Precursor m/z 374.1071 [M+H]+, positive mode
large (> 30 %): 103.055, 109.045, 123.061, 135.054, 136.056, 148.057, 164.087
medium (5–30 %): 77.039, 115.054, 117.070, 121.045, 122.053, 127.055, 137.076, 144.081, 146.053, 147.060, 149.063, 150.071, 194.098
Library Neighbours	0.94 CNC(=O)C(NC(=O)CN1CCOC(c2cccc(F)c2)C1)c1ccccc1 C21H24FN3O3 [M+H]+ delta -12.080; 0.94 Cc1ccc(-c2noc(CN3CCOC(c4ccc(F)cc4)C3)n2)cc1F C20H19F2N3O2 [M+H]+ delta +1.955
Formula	C19H17ClFN3O2
Diagnostic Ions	109.045 = fluorobenzyl
Smiles	Fc1cccc(C2CN(Cc3nc(-c4cccc(Cl)c4)no3)CCO2)c1
Name	4-{[3-(3-chlorophenyl)-1,2,4-oxadiazol-5-yl]methyl}-2-(3-fluorophenyl)morpholine
Instrument	Bruker timsTOF Pro 2
Collision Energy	60 eV
Ccs	194.5
